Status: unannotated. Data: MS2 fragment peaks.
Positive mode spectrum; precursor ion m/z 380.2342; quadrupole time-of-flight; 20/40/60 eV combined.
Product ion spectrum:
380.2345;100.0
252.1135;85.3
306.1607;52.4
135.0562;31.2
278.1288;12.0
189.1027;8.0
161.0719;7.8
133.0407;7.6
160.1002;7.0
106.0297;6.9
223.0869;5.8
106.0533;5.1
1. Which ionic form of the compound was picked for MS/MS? [M+H]+
2. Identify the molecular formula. C23H29N3O2
3. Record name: 1-{6-[4-(2-methylpropoxy)piperidin-1-yl]pyridine-3-carbonyl}-2,3-dihydro-1H-indole
4. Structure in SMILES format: CC(C)COC1CCN(c2ccc(C(=O)N3CCc4ccccc43)cn2)CC1
